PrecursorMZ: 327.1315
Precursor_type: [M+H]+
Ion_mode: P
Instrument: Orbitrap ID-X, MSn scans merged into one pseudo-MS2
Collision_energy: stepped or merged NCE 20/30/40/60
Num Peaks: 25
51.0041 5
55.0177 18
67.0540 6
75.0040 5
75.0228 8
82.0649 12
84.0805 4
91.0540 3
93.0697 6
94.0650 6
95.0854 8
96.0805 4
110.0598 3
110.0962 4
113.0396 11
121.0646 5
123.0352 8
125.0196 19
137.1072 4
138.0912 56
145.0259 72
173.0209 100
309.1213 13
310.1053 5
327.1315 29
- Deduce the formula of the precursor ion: C16H18F3N2O2+
- Assign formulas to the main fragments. 173.0209 C8H4F3O+; 145.0259 C7H4F3+; 138.0912 C8H12NO+; 125.0196 C7H3F2+; 55.0177 C3H3O+
- From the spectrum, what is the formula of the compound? C16H17F3N2O2
- Degrees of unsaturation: 8
- Annotation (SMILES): O=C1CCC(NC(=O)c2cccc(C(F)F)c2F)C2(CCC2)N1
